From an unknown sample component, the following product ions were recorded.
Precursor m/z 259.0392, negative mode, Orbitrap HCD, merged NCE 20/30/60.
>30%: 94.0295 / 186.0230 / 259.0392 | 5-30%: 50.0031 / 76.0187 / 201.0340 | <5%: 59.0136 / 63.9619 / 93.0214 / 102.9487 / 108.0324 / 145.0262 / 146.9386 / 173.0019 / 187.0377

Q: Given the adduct [M-H]-, what is the neutral mass? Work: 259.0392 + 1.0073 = 260.0465 Da.
Mass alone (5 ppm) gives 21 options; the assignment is C9H12N2O5S, error -0.8 ppm, RDBE 5.
Working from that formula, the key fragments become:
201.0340 C7H9N2O3S-, loss of C2H2O2
186.0230 C7H8NO3S-, loss of C2H3NO2
173.0019 C5H5N2O3S-, loss of C4H6O2
94.0295 C5H4NO-, loss of C4H7NO4S
76.0187 C5H2N-, loss of C4H9NO5S
Here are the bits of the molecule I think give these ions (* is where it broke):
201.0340 *NS(=O)(=O)c1ccc(OCC)nc1
186.0230 *S(=O)(=O)c1ccc(OCC)nc1
173.0019 *NS(=O)(=O)c1ccc(O*)nc1
94.0295 *Oc1ccc(*)cn1
Spectrum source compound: CCOc1ccc(S(=O)(=O)NCC(=O)O)cn1, C9H12N2O5S.
